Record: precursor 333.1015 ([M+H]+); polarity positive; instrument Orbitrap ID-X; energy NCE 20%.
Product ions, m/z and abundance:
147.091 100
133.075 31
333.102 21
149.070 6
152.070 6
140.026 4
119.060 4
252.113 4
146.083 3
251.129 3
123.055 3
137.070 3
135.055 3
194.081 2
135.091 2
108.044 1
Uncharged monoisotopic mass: 332.0943
Write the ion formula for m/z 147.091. C9H11N2+
Which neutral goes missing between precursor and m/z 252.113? H3NO2S
MolecularFormula: C15H16N4O3S
Propose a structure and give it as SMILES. CN1c2ccccc2N(CCNC(=O)c2ccccn2)S1(=O)=O
